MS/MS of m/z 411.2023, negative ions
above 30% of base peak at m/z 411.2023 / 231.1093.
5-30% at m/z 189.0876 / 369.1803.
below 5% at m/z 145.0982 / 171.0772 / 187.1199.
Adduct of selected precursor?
[M-H]-
Which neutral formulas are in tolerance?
C15H33FN6O2S2 (+1.3 ppm), C22H28N4O4 (-3.6 ppm), C17H31ClF6N2 (+3.8 ppm); 46 CHNOPSFCl formulas within 5 ppm
Provide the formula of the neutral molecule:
C22H28N4O4
Elemental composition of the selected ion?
C22H27N4O4-
Peak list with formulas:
231.1093 C8H15N4O4-; 187.1199 C7H15N4O2-; 171.0772 C7H11N2O3-; 145.0982 C6H13N2O2-
Can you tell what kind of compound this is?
Benzene and substituted derivatives / Diphenylmethanes
Translate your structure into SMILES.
NC(N)=NCCCC(NC(=O)COCC(c1ccccc1)c1ccccc1)C(=O)O
MS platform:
Orbitrap ID-X
Energy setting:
NCE 20
